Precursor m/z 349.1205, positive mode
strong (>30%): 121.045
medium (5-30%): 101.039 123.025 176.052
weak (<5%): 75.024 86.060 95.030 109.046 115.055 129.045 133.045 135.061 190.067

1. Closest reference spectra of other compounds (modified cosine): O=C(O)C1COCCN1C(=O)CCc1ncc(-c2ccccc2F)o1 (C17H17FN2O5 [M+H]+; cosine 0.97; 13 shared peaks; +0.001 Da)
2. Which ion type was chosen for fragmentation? [M+H]+
3. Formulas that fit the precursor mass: C17H17FN2O5 (+3.1 ppm), C8H16F4N8OS (+8.1 ppm), C12H20N4O6S (+8.2 ppm); 92 CHNOPSFCl formulas within 10 ppm
4. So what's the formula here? C17H17FN2O5
5. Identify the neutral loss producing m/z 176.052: C7H11NO4
6. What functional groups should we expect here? carboxylic acid; amide; benzene ring; morpholine; aryl fluoride
7. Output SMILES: O=C(O)C1COCCN1C(=O)CCc1ncc(-c2ccc(F)cc2)o1
8. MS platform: Bruker timsTOF Pro 2
9. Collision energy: 60 eV
10. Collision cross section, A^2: 180.6
